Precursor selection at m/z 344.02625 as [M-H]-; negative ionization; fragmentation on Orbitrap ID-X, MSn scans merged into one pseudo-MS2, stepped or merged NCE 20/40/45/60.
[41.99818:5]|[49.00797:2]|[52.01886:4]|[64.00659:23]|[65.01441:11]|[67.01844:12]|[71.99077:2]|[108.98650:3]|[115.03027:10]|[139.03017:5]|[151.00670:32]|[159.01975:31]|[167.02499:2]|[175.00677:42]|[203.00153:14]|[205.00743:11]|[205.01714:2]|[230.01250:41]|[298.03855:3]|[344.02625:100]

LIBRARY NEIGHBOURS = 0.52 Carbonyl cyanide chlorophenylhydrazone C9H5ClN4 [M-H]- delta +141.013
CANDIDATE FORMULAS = C16H12ClN3O2S (-1.0 ppm), C10H11ClF3N3O5 (-1.2 ppm), C8H14Cl2FN7OS (-1.8 ppm), C10H12F4N3O2PS (+3.3 ppm); 56 CHNOPSFCl formulas within 5 ppm
FORMULA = C16H12ClN3O2S
DIAGNOSTIC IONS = 41.99818 = cyanate
SMILES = S1Cc2nn(-c3cccc(Cl)c3)c(NC(=O)c3ccco3)c2C1
